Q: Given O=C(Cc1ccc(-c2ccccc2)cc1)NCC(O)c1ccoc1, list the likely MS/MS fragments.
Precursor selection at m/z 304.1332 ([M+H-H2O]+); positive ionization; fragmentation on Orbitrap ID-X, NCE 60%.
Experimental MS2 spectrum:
**STRONG, over 30%** 82.0649 [C5H8N+] 110.0599 [C6H8NO+] 167.0855 [C13H11+]
**MEDIUM, 5 to 30%** 67.0540 [C5H7+] 68.0493 80.0493 [C5H6N+] 92.0493 [C6H6N+] 152.0620 [C12H8+]
**WEAK, up to 5%** 44.0130 [CH2NO+] 65.0384 [C5H5+] 67.0415 165.0700 [C13H9+]
